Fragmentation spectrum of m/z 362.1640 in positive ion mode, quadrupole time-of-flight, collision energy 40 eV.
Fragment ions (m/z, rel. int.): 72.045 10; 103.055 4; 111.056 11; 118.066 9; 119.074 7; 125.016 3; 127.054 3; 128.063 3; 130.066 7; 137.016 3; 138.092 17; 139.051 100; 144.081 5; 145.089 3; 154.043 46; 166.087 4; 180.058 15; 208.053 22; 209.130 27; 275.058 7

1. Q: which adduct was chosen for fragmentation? [M+H]+
2. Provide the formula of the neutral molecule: C19H24ClN3O2
3. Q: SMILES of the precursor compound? CCC(CC)c1cc(C(=O)N2CCNC(c3ccccc3Cl)C2)on1
